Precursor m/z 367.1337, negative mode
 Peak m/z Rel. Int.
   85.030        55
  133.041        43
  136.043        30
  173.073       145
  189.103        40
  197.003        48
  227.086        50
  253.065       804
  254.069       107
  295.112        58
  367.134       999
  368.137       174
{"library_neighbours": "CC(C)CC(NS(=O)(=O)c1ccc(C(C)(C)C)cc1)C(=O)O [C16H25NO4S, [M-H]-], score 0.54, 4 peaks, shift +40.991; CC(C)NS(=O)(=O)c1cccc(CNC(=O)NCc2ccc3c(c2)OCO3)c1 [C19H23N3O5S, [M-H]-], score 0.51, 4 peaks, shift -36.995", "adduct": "[M-H]-", "formula": "C17H24N2O5S", "precursor_ion": "C17H23N2O5S-", "fragments": "295.112 C14H19N2O3S-, 253.065 C11H13N2O3S-, 85.030 C4H5O2-", "name": "ethyl 1-{[3-(tert-butylsulfamoyl)phenyl]carbamoyl}cyclopropane-1-carboxylate", "smiles": "CCOC(=O)C1(C(=O)Nc2cccc(S(=O)(=O)NC(C)(C)C)c2)CC1", "instrument": "Bruker timsTOF Pro 2", "collision_energy": "20/40/60 eV combined", "ccs": "189.8"}
